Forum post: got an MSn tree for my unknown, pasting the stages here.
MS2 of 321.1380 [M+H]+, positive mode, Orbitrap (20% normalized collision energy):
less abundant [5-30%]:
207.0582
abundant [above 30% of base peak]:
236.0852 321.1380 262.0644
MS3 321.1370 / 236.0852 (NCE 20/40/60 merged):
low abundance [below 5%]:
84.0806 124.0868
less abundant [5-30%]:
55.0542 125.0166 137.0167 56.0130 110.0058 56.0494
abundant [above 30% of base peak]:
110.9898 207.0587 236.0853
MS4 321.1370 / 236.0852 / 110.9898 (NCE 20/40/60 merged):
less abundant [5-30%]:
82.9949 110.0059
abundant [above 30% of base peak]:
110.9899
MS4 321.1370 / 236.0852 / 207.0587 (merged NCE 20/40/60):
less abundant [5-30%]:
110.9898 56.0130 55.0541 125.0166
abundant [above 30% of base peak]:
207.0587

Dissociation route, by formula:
C15H21N4O2S+, minus C4H7NO gives C11H14N3OS+, minus CH3N gives C10H11N2OS+
FORMULA: C15H20N4O2S
SMILES: c1(C2CCCN(C(=O)NC(C)C)C2)nnc(-c2cccs2)o1
